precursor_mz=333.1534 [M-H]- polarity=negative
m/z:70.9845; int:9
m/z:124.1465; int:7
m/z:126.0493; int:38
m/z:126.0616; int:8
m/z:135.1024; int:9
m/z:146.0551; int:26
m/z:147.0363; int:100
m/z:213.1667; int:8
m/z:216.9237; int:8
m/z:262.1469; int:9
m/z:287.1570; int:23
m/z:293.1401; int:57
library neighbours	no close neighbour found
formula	C17H20F2N4O
smiles	Cc1cccc(C2(NC(=O)Nc3cnn(C)c3C(F)F)CCC2)c1
name	1-[5-(difluoromethyl)-1-methyl-1H-pyrazol-4-yl]-3-[1-(3-methylphenyl)cyclobutyl]urea
instrument	Bruker timsTOF Pro 2
collision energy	20 eV
ccs	192.2
